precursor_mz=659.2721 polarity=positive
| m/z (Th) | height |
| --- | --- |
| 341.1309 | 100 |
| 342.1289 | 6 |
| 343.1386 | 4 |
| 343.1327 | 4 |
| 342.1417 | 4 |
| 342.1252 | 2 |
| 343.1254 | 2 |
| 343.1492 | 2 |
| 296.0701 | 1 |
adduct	[2M+Na]+
formula	C17H22N2O2S
instrument	Bruker timsTOF Pro 2
collision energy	40 eV
ccs	250.7
